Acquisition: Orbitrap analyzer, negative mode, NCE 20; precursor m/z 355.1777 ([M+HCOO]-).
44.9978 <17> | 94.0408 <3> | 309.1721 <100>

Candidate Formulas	C18H22N4O (+0.4 ppm), C10H26N6O3S (+2.5 ppm), C16H27N2O2P (-4.9 ppm); 11 CHNOPSFCl formulas within 5 ppm
Formula	C18H22N4O
Precursor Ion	C19H23N4O3-
Neutral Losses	CH2O2 (formic acid from the adduct) to 309.1721
Smiles	CC(C)(C)c1ccc(C(=O)N2CC(Nc3ccncn3)C2)cc1
